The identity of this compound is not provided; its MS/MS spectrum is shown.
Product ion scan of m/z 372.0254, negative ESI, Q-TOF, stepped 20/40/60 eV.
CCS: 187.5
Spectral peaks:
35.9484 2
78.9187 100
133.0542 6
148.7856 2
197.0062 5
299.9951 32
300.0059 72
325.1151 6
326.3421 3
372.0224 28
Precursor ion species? [M-H]-. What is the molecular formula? C15H17BrFNO4. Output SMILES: C1CCOC1CN(CCC(=O)O)C(=O)c1cc(F)cc(Br)c1. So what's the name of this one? 3-[1-(3-bromo-5-fluorophenyl)-N-[(oxolan-2-yl)methyl]formamido]propanoic acid.
